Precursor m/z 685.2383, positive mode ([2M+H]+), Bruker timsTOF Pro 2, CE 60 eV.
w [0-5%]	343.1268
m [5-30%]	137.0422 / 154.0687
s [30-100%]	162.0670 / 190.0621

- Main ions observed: 190.0621 C9H8N3O2+, 162.0670 C8H8N3O+, 154.0687 C8H12NS+, 137.0422 C8H9S+
- What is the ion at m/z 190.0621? C9H8N3O2+
- What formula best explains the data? C17H18N4O2S
- What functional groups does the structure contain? amide, pyrrolidine, thiophene, pyrazole, pyrimidine
- SMILES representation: c1(C2CCCN2C(=O)Cc2c(C)[nH]c3ccnn3c2=O)ccsc1
